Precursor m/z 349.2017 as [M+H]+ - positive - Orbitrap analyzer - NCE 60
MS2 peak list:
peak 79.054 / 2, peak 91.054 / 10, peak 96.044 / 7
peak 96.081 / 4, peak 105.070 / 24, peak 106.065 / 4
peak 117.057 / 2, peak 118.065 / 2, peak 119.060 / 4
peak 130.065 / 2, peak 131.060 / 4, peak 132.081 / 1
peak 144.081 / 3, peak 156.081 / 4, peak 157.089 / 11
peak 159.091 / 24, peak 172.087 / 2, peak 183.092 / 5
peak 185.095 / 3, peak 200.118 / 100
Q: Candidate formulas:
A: C13H28N6O3S (+0.2 ppm), C11H22F2N10O (-0.5 ppm), C21H24N4O (-1.7 ppm), C18H33FOS2 (-3.6 ppm), C18H25FN4O2 (-5.0 ppm); 16 CHNOPSFCl formulas within 5 ppm
Q: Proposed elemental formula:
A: C21H24N4O
Q: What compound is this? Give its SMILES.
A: Cc1nn(-c2ccccn2)c(C)c1CCNC(=O)CCc1ccccc1
